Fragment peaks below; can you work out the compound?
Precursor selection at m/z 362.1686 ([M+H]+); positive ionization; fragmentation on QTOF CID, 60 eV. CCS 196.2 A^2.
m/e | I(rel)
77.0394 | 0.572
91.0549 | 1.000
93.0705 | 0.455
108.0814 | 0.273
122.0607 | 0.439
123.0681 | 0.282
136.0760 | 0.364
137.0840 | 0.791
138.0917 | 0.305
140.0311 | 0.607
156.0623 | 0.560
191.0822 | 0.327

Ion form [M+H]+; neutral M computed as 362.1686 - 1.0073 = 361.1613.
Mass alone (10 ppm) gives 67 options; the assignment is C19H21F2N3O2, error +3.2 ppm, RDBE 10.
Here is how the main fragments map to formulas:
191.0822 C10H11N2O2+, loss of C9H11F2N
156.0623 C8H8F2N+, loss of C11H14N2O2
140.0311 C7H4F2N+, loss of C12H18N2O2
137.0840 C8H11NO+, loss of C11H11F2N2O
136.0760 C8H10NO+, loss of C11H12F2N2O
Likely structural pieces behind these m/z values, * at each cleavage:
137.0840 *c1cc(O)nc(C(C)C)c1
136.0760 *c1cc(O)nc(C(C)C)c1
The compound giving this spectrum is 4-[4-(2,5-difluorophenyl)piperazine-1-carbonyl]-6-(propan-2-yl)pyridin-2-ol, C19H21F2N3O2, SMILES CC(C)c1cc(C(=O)N2CCN(c3cc(F)ccc3F)CC2)cc(O)n1.
